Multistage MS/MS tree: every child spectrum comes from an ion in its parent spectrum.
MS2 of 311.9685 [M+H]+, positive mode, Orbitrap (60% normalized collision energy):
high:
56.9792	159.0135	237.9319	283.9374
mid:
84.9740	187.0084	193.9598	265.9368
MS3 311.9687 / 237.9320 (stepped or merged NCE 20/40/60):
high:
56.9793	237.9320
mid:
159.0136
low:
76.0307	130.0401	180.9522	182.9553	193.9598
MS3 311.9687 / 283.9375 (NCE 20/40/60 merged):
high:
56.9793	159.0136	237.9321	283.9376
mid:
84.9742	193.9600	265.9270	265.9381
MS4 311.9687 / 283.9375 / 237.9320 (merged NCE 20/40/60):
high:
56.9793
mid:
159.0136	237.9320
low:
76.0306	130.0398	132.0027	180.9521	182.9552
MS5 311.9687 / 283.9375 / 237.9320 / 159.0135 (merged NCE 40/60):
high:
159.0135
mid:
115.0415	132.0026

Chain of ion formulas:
C12H11BrNO2S+, minus C3H6O2 gives C9H5BrNS+
C12H11BrNO2S+, minus C2H4 gives C10H7BrNO2S+, minus CH2O2 gives C9H5BrNS+, minus Br gives C9H5NS+
Formula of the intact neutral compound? C12H10BrNO2S. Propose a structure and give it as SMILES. CCOC(=O)c1csc(-c2ccccc2Br)n1.
